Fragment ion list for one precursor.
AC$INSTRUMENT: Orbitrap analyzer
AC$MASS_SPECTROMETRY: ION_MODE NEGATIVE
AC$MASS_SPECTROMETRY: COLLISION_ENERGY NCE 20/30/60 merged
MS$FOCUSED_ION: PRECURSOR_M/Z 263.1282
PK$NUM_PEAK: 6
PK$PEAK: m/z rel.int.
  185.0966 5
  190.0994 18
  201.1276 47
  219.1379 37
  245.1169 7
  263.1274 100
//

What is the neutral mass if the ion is [M-H]-? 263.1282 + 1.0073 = 264.1355 Da.
For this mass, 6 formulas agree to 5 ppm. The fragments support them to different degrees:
C10H21ClN4O2 +0.7 ppm, 59%
C9H21N4O3P +1.3 ppm, 59%
C15H20O4 -2.6 ppm, 100%
Flag: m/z 201.1276 has no C10H21ClN4O2-derived formula; C15H20O4 gives C14H17O-.
Scoring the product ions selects C15H20O4 (mass error -2.6 ppm, RDBE 6).
MS2 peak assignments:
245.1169 C15H17O3-, loss of water (H2O)
219.1379 C14H19O2-, loss of carbon dioxide (CO2)
201.1276 C14H17O-, loss of CH2O3
190.0994 C12H14O2-, loss of C3H5O2
185.0966 C13H13O-, loss of C2H6O3
Fragments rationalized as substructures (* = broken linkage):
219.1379 *C(=C)C1C(O)CC2(C)C(O)CC=C(C)C2C1*
It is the C15H20O4 compound drawn as C=C1C(=O)OC2C1C(O)CC1(C)C(O)CC=C(C)C21.
Mirror-image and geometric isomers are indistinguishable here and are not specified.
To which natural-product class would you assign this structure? Terpenoids / Sesquiterpenoids / Eudesmane sesquiterpenoids
